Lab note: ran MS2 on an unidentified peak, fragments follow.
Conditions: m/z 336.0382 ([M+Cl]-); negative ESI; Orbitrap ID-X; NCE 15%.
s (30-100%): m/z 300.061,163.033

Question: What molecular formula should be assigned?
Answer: C15H12FN3OS
Question: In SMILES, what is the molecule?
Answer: Cc1ccc2nc(NC(=O)Nc3ccc(F)cc3)sc2c1
Question: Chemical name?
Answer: 1-(4-fluorophenyl)-3-(6-methyl-1,3-benzothiazol-2-yl)urea
